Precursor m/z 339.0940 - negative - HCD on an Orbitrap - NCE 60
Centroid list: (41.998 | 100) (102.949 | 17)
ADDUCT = [M+Cl]-
FORMULA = C16H20N2O2S
SMILES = C(CC(C)(O)CNC(=O)Nc1cccs1)c1ccccc1
